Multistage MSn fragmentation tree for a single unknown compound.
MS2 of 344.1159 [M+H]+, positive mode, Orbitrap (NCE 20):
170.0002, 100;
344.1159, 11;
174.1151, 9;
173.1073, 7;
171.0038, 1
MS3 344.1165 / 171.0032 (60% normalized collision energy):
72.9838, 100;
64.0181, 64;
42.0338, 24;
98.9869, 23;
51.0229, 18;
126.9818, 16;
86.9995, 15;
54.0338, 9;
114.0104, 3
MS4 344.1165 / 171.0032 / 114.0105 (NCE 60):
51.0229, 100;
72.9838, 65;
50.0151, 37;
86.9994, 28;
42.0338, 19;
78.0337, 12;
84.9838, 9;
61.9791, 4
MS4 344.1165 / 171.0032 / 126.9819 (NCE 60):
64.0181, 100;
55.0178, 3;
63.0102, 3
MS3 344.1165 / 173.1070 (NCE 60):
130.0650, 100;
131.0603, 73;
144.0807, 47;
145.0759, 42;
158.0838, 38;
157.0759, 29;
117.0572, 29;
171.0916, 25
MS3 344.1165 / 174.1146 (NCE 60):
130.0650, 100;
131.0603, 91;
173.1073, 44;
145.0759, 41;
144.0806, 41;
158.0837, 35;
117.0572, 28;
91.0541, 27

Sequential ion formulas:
C18H19ClN3O2+, minus C7H6ClNO2 gives C11H13N2+
C18H19ClN3O2+, minus C7H5ClNO2 gives C11H14N2+
Suggest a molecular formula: C18H18ClN3O2
SMILES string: COc1ncc(C(=O)N2CCN(C3CC3)c3ccccc32)cc1Cl
